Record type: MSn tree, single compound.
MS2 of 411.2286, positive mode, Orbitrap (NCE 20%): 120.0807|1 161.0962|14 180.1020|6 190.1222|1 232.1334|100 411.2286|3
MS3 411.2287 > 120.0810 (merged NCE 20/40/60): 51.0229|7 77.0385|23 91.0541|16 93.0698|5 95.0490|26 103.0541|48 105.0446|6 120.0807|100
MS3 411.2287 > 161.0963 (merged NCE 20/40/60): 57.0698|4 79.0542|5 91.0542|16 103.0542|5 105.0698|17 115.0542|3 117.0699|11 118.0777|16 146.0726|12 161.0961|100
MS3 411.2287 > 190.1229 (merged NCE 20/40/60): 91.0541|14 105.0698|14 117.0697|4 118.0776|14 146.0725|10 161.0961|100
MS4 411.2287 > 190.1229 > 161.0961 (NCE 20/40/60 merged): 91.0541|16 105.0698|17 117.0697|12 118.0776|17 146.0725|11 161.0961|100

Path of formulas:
C24H31N2O4+ -(C16H21NO4)-> C8H10N+
C24H31N2O4+ -(C13H18N2O3)-> C11H13O+
C24H31N2O4+ -(C12H15NO3)-> C12H16NO+ -(CH3N)-> C11H13O+
1. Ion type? [M+H]+
2. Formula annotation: C24H30N2O4
3. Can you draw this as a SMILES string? c1(C(C)(C)C)ccc(C(=O)NCCC(=O)NC(Cc2ccccc2)C(=O)OC)cc1
